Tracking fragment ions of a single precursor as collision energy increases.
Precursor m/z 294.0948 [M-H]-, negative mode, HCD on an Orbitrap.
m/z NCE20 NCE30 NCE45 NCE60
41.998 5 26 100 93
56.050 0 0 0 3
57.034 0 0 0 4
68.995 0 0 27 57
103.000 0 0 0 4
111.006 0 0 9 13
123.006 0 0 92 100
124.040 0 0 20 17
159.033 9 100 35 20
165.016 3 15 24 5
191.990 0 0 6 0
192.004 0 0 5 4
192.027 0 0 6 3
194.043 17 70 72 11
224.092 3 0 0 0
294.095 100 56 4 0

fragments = 124.040 C6H6NO2-, 68.995 CF3-, 41.998 CNO-
formula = C12H16F3NO4
smiles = CC(C)(C)OC(=O)N1CCC(=O)C(C(=O)C(F)(F)F)C1
